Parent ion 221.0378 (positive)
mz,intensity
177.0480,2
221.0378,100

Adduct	[M+H]+
Candidate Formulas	C10H8N2O2S (-0.6 ppm), C9H10ClFO3 (+1.2 ppm), C8H2F2N6 (-1.7 ppm), C7H12ClF3S (+2.2 ppm), C10H5F5 (-2.8 ppm); 11 CHNOPSFCl formulas within 5 ppm
Formula	C10H8N2O2S
Smiles	Cc1nc(-c2cccnc2)sc1C(=O)O
Instrument	Orbitrap ID-X
Collision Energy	NCE 20
